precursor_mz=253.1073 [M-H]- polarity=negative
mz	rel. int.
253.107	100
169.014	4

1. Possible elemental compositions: C7H19N4O4P (+0.7 ppm), C14H19FOS (+2.0 ppm), C11H20F2O2S (-2.5 ppm), C13H18O5 (-3.3 ppm); 7 CHNOPSFCl formulas within 5 ppm
2. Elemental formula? C13H18O5
3. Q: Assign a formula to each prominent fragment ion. 169.014 C7H5O5-
4. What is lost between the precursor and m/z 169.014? C6H12
5. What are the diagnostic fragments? 169.014 = gallate
6. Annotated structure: CCCCCCOC(=O)c1cc(O)c(O)c(O)c1
7. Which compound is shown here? Hexyl gallate
8. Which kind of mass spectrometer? Orbitrap ID-X
9. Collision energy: NCE 20
